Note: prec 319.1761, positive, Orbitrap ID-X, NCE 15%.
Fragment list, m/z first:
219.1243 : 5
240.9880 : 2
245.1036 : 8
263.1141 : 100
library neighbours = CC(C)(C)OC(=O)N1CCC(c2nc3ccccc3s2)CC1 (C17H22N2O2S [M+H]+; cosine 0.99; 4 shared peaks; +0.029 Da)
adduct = [M+H]+
neutral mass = 318.1692
formula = C16H22N4O3
fragments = 263.1141 C12H15N4O3+, 245.1036 C12H13N4O2+, 219.1243 C11H15N4O+
smiles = c1cnc2[nH]c(=O)n(C3CCN(C(=O)OC(C)(C)C)CC3)c2c1
